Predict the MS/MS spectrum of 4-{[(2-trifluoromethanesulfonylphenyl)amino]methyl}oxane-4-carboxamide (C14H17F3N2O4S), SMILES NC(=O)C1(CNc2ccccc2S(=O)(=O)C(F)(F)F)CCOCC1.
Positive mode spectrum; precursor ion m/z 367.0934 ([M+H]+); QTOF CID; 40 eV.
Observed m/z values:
mz,intensity
104.050,9
105.058,30
238.015,100
240.012,6
CCS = 171.3
